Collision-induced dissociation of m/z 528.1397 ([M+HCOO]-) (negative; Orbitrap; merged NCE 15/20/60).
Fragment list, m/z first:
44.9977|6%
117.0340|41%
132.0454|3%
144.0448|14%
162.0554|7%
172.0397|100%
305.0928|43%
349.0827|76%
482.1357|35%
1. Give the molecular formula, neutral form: C27H21N3O6
2. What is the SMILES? O=C(Cn1c(=O)n(Cc2ccc3c(c2)OCO3)c(=O)c2oc3ccccc3c21)NCc1ccccc1
